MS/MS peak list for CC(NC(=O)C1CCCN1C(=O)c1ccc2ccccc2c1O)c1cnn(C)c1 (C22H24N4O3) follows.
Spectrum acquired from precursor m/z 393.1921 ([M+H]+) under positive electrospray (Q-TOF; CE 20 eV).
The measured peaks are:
above 30% of base peak: [240.1032	268.0957]
5-30%: [285.1250]
below 5%: [28.0322	187.1842	211.2062	215.1167	246.0990	277.1610	286.0769	322.0952	357.1077]
CCS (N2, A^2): 249.9
